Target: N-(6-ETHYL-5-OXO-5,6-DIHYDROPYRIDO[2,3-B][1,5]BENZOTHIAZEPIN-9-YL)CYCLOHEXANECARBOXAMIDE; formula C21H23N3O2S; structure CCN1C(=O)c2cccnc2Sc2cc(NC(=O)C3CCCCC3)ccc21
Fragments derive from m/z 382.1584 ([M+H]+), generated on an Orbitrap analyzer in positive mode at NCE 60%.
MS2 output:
strong (>30%): 55.054 [C4H7+] 83.085 [C6H11+] 211.074 239.105
medium (5-30%): 224.082 238.098 [C14H12N3O+] 243.046 244.054 [C12H10N3OS+] 272.086 [C14H14N3OS+]
weak (<5%): 210.066 245.038 [C12H9N2O2S+] 354.127 [C19H20N3O2S+]
